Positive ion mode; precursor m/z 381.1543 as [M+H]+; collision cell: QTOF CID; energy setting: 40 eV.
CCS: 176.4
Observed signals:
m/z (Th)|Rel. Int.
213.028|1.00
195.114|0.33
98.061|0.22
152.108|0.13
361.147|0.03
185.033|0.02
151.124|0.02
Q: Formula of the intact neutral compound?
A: C18H19F3N4O2
Q: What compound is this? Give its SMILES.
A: O=C1CCCN1CC1CCN(C(=O)c2c(C(F)(F)F)nc3ccccn23)C1
